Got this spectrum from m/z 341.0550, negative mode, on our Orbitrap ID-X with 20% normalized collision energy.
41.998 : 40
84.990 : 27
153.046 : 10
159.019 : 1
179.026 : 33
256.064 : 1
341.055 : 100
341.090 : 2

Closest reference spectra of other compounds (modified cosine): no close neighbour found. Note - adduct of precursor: [M-H]-. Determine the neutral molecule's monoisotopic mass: 342.0628. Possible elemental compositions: C15H10F4N2O3 (-1.4 ppm), C16H14F3O3P (-2.9 ppm), C8H10F4N8OS (-3.4 ppm); 62 CHNOPSFCl formulas within 5 ppm. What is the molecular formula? C15H10F4N2O3. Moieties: amide; benzene ring; trifluoromethyl; aryl fluoride. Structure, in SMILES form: FC(F)(F)Oc1ccccc1C(=O)Nc1ccc(F)c(C(N)=O)c1. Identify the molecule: 2-fluoro-5-[2-(trifluoromethoxy)benzamido]benzamide.
